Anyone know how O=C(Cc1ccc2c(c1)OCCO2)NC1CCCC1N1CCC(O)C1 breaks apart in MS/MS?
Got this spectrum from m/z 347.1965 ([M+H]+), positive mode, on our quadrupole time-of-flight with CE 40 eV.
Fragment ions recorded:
149.060 [999] [C9H9O2+] | 84.081 [414] [C5H10N+] | 260.129 [401] [C15H18NO3+] | 194.081 [162] [C10H12NO3+] | 154.124 [57] [C9H16NO+] | 67.054 [41] [C5H7+] | 177.055 [29] [C10H9O3+]
CCS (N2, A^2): 187.7
